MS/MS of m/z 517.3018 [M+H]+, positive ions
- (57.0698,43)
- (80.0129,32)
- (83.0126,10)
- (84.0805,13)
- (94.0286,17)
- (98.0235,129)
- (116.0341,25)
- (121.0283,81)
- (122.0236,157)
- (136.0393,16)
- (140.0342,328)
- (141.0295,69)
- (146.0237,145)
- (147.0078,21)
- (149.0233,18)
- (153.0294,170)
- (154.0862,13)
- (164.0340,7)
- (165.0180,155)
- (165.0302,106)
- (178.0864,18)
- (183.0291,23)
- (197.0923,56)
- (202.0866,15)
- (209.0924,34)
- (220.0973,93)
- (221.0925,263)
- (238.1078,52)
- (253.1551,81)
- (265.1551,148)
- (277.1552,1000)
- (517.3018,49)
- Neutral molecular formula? C27H40N4O6
- List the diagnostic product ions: 57.0698 = butyl cation
- Library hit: DiBAC4(3)
- Structure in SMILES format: CCCCN1C(=O)C(=CC=CC2C(=O)N(CCCC)C(=O)N(CCCC)C2=O)C(=O)N(CCCC)C1=O
- Which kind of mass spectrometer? Orbitrap ID-X
- Which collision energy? merged NCE 20/30/60
